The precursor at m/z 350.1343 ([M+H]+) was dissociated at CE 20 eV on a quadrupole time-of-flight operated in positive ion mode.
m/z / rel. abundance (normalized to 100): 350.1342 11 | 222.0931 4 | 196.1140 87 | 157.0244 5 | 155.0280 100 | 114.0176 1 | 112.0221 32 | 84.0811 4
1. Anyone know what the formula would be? C17H20FN3O2S
2. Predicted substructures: urea; benzene ring; piperidine; thiazole; aryl fluoride
3. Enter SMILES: CC(NC(=O)N1CCC(Oc2ccc(F)cc2)CC1)c1nccs1
